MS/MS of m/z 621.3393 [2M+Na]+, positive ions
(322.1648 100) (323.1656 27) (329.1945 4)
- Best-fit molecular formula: C16H21N5O
- Top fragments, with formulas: 322.1648 C16H21N5NaO+
- Which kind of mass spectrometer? Bruker timsTOF Pro 2
- CE: 20 eV
- Collision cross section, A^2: 249.3
